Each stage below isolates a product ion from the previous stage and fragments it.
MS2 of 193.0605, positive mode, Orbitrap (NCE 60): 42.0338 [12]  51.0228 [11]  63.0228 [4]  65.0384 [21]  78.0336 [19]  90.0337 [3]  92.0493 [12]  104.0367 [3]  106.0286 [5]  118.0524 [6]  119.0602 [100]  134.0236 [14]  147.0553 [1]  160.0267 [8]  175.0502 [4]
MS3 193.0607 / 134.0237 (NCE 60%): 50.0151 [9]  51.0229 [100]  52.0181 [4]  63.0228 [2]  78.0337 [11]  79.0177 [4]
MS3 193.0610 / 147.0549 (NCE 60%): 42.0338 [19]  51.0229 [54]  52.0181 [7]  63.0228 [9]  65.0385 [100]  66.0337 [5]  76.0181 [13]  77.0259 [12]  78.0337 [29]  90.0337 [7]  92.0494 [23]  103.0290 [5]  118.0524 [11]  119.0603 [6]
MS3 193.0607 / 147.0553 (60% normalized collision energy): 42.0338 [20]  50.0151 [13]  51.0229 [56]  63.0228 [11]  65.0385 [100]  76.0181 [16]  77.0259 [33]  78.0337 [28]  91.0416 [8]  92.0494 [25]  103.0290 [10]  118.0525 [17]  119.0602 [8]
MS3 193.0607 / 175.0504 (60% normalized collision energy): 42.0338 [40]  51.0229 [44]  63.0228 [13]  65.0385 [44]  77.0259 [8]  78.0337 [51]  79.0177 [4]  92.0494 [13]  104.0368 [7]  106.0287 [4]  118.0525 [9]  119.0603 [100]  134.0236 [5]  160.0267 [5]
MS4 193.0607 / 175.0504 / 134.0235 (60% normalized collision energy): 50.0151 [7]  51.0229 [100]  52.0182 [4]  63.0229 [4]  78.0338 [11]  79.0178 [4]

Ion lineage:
C9H9N2O3+, minus C2H5NO gives C7H4NO2+
C9H9N2O3+, minus CH2O2 gives C8H7N2O+
C9H9N2O3+, minus CH2O2 gives C8H7N2O+
C9H9N2O3+, minus H2O gives C9H7N2O2+, minus C2H3N gives C7H4NO2+
{"adduct": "[M+H]+", "formula": "C9H8N2O3", "smiles": "Cn1cc(-c2ccoc2C(=O)O)cn1", "name": "3-(1-methyl-1H-pyrazol-4-yl)furan-2-carboxylic acid"}
